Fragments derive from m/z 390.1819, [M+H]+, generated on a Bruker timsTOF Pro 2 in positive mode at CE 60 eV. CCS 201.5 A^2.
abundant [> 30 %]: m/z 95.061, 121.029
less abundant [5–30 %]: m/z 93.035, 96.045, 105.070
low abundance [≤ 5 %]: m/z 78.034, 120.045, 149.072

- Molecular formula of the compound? C23H23N3O3
- Output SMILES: CC(Oc1ccc(C(=O)NCCC(=O)Nc2ccncc2)cc1)c1ccccc1
